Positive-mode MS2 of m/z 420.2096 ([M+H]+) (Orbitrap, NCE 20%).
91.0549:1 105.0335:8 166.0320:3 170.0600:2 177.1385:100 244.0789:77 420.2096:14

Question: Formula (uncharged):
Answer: C25H29N3OS
Question: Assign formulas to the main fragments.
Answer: 244.0789 C14H14NOS+, 177.1385 C11H17N2+, 105.0335 C7H5O+
Question: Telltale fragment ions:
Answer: 105.0335 = benzoyl
Question: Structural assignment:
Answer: CCc1cc(CN2CCN(Cc3ccccc3)CC2)c(NC(=O)c2ccccc2)s1
